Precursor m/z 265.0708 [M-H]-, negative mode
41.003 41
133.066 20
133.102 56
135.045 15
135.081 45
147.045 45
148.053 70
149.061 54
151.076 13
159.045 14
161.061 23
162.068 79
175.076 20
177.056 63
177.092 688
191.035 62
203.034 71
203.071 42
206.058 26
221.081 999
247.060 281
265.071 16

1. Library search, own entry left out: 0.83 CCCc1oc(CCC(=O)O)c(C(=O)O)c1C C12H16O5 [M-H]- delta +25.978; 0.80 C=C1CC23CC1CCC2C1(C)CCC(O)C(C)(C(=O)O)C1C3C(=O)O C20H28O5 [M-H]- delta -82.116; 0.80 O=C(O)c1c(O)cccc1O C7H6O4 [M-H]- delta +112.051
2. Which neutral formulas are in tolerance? C8H15ClN4O4 (-0.4 ppm), C7H15FN6S2 (-1.1 ppm), C14H15FO2S (+1.5 ppm), C13H14O6 (-3.6 ppm); 11 CHNOPSFCl formulas within 5 ppm
3. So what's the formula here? C13H14O6
4. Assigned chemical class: Benzoic acids and derivatives
5. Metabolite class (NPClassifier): Shikimates and Phenylpropanoids; Coumarins; Isocoumarins
6. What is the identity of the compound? Dihydrocitrinone
7. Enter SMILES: Cc1c(O)c(C(=O)O)c(O)c2c1C(C)C(C)OC2=O
8. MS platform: Orbitrap ID-X
9. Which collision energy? NCE 45%
